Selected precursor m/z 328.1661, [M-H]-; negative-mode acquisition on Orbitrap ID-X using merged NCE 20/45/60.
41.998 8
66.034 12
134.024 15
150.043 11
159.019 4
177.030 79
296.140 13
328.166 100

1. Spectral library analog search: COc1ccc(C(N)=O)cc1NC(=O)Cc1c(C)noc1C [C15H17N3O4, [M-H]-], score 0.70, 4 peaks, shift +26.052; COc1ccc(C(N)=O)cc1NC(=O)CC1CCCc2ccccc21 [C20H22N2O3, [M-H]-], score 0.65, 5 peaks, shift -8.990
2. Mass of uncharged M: 329.1739
3. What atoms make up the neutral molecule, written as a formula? C18H23N3O3
4. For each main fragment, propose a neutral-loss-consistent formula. 296.140 C17H18N3O2-, 177.030 C8H5N2O3-, 159.019 C8H3N2O2-, 150.043 C7H6N2O2-, 134.024 C7H4NO2-, 66.034 C4H4N-, 41.998 CNO-
5. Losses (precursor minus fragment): CH4O (methanol) to 296.140
6. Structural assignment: COc1ccc(C(N)=O)cc1NC(=O)C(CC(C)C)n1cccc1
